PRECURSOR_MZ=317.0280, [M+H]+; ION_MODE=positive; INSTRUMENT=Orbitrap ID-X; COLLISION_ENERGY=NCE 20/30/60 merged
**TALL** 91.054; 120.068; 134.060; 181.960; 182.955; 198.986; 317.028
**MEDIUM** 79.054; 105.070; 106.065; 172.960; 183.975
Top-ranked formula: C15H13BrN2O
2D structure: O=C(Cc1ccccc1)NN=Cc1ccc(Br)cc1
